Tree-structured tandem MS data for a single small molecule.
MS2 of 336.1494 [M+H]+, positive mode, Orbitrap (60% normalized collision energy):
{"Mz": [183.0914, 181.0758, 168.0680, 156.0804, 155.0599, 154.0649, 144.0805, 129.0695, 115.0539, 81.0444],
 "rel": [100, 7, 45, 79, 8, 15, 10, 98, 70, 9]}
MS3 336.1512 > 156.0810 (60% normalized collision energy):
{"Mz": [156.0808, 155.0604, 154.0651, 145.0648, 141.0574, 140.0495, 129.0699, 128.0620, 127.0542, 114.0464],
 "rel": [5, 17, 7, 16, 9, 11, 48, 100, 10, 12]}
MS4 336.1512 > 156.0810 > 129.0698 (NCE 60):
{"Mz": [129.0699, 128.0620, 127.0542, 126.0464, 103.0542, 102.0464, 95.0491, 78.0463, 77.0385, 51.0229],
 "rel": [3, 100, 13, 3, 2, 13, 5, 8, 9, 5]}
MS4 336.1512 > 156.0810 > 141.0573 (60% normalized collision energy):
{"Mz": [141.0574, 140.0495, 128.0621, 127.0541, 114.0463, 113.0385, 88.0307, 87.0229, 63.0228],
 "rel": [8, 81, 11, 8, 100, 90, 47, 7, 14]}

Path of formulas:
C20H19FN3O+ -(C9H9FN2O)-> C11H10N+ -(CHN)-> C10H9+
C20H19FN3O+ -(C9H9FN2O)-> C11H10N+ -(CH3)-> C10H7N+
1. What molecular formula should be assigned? C20H18FN3O
2. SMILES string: O=C(Cc1ccccc1F)N1CCc2[nH]cnc2C1c1ccccc1
3. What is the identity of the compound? 2-(2-FLUOROPHENYL)-1-{4-PHENYL-1H,4H,5H,6H,7H-IMIDAZO[4,5-C]PYRIDIN-5-YL}ETHAN-1-ONE
